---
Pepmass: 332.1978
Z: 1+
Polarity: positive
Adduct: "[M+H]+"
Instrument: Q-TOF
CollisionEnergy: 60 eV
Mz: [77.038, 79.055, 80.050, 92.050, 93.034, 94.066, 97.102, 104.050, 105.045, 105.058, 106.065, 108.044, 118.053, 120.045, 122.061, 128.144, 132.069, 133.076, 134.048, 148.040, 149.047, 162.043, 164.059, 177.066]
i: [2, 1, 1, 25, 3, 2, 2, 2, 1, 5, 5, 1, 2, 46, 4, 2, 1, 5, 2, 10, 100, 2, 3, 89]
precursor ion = C18H26N3O3+
formula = C18H25N3O3
groups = amide; aniline nitrogen; benzene ring
smiles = C(C1CCCCC1)N(C)C(=O)CNc1ccc2oc(=O)n(C)c2c1
